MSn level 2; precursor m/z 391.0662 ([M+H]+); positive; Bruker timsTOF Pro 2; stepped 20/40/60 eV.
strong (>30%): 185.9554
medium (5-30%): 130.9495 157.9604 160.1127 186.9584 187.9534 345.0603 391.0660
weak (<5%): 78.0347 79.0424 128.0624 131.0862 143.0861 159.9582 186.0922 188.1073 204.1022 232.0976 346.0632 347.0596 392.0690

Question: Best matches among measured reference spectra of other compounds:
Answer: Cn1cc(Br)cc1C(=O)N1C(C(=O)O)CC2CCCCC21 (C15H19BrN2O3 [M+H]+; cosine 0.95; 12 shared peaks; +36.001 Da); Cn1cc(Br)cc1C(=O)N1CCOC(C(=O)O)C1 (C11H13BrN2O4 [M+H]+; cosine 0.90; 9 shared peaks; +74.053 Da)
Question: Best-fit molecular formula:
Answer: C18H19BrN2O3
Question: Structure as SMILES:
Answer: Cn1cc(Br)cc1C(=O)N1CCC(C(=O)O)(c2ccccc2)CC1
